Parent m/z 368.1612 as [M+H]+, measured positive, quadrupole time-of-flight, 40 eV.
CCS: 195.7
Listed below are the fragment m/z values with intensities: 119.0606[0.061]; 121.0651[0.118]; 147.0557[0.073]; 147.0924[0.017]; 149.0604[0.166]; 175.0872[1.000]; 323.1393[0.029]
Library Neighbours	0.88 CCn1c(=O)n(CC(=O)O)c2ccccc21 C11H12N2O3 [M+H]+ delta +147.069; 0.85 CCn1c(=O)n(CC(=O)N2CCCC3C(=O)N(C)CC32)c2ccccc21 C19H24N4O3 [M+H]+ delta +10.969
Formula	C20H21N3O4
Fragments	175.0872 C10H11N2O+; 149.0604 C9H9O2+; 147.0557 C8H7N2O+; 121.0651 C8H9O+; 119.0606 C7H7N2+
Smiles	CCn1c(=O)n(CC(=O)NCc2ccc(C(=O)OC)cc2)c2ccccc21
